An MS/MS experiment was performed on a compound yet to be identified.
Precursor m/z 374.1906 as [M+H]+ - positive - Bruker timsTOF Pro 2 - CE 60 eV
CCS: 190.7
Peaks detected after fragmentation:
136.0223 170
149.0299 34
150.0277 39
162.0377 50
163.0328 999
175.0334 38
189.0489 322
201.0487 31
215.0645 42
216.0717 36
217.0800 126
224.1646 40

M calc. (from [M+H]+): 374.1906 - 1.0073 = 373.1833 Da
10 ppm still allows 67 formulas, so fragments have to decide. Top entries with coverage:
C14H26F3N3O5 +2.3 ppm, 85%
C20H27N3O2S +2.5 ppm, 98%
C12H23N9O5 +3.0 ppm, 98%
C17H25F2N3O4 +5.4 ppm, 89%
C13H27F3N5O2P -5.7 ppm, 87%
Although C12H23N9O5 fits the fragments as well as C20H27N3O2S does, the formula is C20H27N3O2S (+2.5 ppm, RDBE 9).
So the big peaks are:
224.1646 C13H22NO2+, loss of C7H6N2S
217.0800 C12H13N2S+, loss of C8H15NO2
215.0645 C12H11N2S+, loss of C8H17NO2
189.0489 C10H9N2S+, loss of C10H19NO2
163.0328 C8H7N2S+, loss of C12H21NO2
162.0377 C9H8NS+, loss of C11H20N2O2
136.0223 C7H6NS+, loss of C13H22N2O2
Pieces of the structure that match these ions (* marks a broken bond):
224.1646 *CCC(CC*)C(=O)N1CCCC(COC)C1
217.0800 *C1CCN(c2nc3ccccc3s2)CC1
215.0645 *C1CCN(c2nc3ccccc3s2)CC1
136.0223 *c1nc2ccccc2s1
Correct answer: COCC1CCCN(C(=O)C2CCN(c3nc4ccccc4s3)CC2)C1 with formula C20H27N3O2S
